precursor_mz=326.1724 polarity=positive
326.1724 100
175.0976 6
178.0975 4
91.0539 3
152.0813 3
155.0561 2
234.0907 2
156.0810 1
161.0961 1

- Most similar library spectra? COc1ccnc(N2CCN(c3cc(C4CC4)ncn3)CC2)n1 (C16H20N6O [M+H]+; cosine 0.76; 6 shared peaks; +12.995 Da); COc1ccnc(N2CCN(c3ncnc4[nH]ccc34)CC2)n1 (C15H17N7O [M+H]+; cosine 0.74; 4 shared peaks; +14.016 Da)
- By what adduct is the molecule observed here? [M+H]+
- State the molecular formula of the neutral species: C16H19N7O
- What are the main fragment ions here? 178.0975 C9H12N3O+; 175.0976 C9H11N4+; 152.0813 C7H10N3O+
- Structure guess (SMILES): c1(N2CCN(c3ncnc4cc(C)[nH]c34)CC2)cc(OC)ncn1
- MS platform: Orbitrap ID-X
- Energy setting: 20% (normalized)
